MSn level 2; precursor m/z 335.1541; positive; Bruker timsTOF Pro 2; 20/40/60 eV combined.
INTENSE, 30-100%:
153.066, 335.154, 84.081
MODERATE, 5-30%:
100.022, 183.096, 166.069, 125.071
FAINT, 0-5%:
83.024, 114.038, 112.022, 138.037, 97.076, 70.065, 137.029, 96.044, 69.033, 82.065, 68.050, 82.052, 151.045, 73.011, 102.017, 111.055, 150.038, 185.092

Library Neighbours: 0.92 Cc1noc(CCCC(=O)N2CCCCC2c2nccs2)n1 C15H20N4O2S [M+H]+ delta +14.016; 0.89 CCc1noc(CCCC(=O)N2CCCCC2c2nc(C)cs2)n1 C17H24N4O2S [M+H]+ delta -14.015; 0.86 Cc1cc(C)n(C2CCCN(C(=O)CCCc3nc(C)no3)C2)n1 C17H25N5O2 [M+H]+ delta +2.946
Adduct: [M+H]+
Candidate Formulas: C16H22N4O2S (+1.4 ppm), C14H24FN2O4P (+3.1 ppm), C13H26ClF3N2S (+3.3 ppm), C15H27ClN2O2S (-4.0 ppm), C14H21F3N4S (+8.7 ppm); 53 CHNOPSFCl formulas within 10 ppm
Formula: C16H22N4O2S
Groups: amide; piperidine; thiazole
Smiles: Cc1csc(C2CCCCN2C(=O)CCCc2nc(C)no2)n1
